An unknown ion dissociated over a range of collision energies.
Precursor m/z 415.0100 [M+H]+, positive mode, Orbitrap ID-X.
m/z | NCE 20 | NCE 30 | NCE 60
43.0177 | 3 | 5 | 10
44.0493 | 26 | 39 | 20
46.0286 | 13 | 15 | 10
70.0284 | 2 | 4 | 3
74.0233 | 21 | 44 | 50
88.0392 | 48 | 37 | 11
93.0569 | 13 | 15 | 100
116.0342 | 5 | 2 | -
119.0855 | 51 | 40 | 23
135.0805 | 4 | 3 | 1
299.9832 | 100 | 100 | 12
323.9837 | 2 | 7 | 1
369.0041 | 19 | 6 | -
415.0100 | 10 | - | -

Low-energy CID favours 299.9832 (C12H9BrF2NO+), whereas high-energy CID favours 93.0569 (C6H7N+).
Fragments: 369.0041 C15H12BrF2N2O2+, 299.9832 C12H9BrF2NO+, 93.0569 C6H7N+, 88.0392 C3H6NO2+, 74.0233 C2H4NO2+, 46.0286 CH4NO+, 44.0493 C2H6N+
Formula: C16H13BrF2N2O4
Smiles: c1cc(NC(=O)CC(N)C(=O)O)ccc1Oc1cc(F)c(F)cc1Br
